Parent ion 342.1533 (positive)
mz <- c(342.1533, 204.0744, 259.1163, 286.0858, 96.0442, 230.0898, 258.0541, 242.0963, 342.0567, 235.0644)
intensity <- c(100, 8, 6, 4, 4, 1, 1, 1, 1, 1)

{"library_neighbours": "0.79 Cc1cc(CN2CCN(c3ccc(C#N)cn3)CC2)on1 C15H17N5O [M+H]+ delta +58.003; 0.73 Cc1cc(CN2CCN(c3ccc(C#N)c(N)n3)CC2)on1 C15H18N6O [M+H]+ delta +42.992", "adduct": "[M+H]+", "candidate_formulas": "C15H18F3N5O (-0.9 ppm), C11H24ClN5O5 (-1.7 ppm), C7H20ClF4N9 (-1.8 ppm), C20H23NO2S (+3.1 ppm), C14H25F2NO4S (-3.6 ppm); 21 CHNOPSFCl formulas within 5 ppm", "formula": "C15H18F3N5O", "fragments": "259.1163 C11H14F3N4+; 204.0744 C8H9F3N3+; 96.0442 C5H6NO+", "groups": "tertiary amine, piperazine, pyrimidine, trifluoromethyl", "smiles": "Cc1cc(CN2CCN(c3cc(C(F)(F)F)nc(C)n3)CC2)on1", "instrument": "Orbitrap ID-X", "collision_energy": "NCE 20%"}
